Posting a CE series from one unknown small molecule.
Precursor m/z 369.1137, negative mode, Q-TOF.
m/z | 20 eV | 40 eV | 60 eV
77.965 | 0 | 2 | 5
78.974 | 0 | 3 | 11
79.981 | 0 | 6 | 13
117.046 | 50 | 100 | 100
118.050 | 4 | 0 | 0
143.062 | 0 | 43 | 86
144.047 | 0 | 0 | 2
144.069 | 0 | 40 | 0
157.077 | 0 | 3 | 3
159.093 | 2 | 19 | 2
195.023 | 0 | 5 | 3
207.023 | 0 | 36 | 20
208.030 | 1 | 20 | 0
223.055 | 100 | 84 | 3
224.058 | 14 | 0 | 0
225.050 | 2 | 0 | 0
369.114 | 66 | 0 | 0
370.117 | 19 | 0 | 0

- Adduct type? [M-H]-
- Provide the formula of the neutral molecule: C17H18N6O2S
- Suggested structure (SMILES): CC1Cc2cc(S(N)(=O)=O)ccc2N1Cc1nnnn1-c1ccccc1
- Compound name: 2-methyl-1-[(1-phenyl-1H-1,2,3,4-tetrazol-5-yl)methyl]-2,3-dihydro-1H-indole-5-sulfonamide
